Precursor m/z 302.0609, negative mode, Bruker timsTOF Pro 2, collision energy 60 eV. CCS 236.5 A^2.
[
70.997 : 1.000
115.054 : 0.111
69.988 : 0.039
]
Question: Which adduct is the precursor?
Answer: [M-H]-
Question: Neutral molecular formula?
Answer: C14H13N3O3S
Question: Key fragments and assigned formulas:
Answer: 115.054 C9H7-
Question: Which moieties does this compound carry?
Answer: carboxylic acid; amide; benzene ring
Question: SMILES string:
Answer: C(=O)(NC1CC(C(=O)O)c2ccccc21)c1snnc1C
Question: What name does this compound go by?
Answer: 3-(4-methyl-1,2,3-thiadiazole-5-amido)-2,3-dihydro-1H-indene-1-carboxylic acid
